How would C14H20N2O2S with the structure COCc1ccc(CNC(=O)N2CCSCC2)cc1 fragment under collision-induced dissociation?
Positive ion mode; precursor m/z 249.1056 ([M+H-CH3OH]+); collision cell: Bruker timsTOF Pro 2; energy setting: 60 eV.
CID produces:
strong (>30%): 91.056 91.053
medium (5-30%): 124.097 87.025
CCS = 157.1
